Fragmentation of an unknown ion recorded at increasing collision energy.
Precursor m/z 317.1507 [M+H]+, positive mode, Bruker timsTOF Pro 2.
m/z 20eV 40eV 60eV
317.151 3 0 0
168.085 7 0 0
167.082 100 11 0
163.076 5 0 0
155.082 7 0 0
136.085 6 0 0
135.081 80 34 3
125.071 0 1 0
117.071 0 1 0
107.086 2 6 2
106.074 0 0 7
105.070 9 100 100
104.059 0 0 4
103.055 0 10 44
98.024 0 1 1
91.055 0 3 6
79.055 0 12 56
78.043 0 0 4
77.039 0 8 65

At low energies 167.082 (C8H11N2O2+) dominates the spectrum; 105.070 (C8H9+) does so at high energies.
Which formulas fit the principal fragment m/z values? 167.082 C8H11N2O2+, 135.081 C9H11O+, 105.070 C8H9+, 103.055 C8H7+, 79.055 C6H7+, 77.039 C6H5+
Elemental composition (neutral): C17H20N2O4
Resolved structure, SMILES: Cc1ccc(C)c(OCC(=O)N(C2CC2)C2CC(=O)NC2=O)c1
Best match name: N-cyclopropyl-2-(2,5-dimethylphenoxy)-N-(2,5-dioxopyrrolidin-3-yl)acetamide
